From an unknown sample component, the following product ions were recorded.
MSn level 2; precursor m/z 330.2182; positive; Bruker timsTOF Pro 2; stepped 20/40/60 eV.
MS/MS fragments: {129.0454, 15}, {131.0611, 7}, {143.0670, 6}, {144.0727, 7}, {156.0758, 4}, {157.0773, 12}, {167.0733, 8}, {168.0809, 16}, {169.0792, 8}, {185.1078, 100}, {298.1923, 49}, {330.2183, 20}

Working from [M+H]+: M = 330.2182 - 1.0073 = 329.2109 Da.
Mass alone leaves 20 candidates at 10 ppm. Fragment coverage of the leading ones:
C10H29FN7O2P +1.5 ppm, 76%
C19H27N3O2 +1.8 ppm, 91%
C17H32NO3P -3.2 ppm, 82%
C18H32ClNO2 -3.7 ppm, 82%
Fragments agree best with C19H27N3O2, which has 8 rings plus double bonds and a +1.8 ppm error.
Key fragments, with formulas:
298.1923 C18H24N3O+, loss of methanol (CH4O)
185.1078 C12H13N2+, loss of C7H15NO2
168.0809 C12H10N+, loss of C7H18N2O2
167.0733 C12H9N+, loss of C7H19N2O2
157.0773 C10H9N2+, loss of C9H19NO2
131.0611 C8H7N2+, loss of C11H21NO2
129.0454 C8H5N2+, loss of C11H23NO2
Matched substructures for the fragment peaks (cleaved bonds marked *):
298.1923 *C1(CNC2CCCN(c3ccccc3C#N)C2)CCOCC1
185.1078 *C1CCCN(c2ccccc2C#N)C1
Note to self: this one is COC1(CNC2CCCN(c3ccccc3C#N)C2)CCOCC1, C19H27N3O2.
